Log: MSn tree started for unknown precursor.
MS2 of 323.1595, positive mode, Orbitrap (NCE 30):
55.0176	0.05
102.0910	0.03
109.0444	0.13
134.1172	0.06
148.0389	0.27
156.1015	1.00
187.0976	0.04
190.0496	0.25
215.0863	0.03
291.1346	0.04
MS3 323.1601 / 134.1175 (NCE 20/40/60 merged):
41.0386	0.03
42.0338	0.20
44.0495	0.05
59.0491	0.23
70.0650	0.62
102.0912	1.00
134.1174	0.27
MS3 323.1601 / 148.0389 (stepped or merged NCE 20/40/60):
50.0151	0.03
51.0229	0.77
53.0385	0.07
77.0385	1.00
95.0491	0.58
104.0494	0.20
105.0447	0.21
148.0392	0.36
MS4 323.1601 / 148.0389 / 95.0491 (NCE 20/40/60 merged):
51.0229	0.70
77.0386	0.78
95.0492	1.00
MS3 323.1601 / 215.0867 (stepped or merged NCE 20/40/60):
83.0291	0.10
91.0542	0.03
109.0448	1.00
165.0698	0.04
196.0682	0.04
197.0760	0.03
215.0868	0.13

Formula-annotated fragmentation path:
C16H23N2O5+, minus C10H7NO3 gives C6H16NO2+
C16H23N2O5+, minus C8H17NO3 gives C8H6NO2+
{"adduct": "[M+H]+", "formula": "C16H22N2O5", "smiles": "COCCN(CCOC)C(=O)CCn1c(=O)oc2ccccc21"}
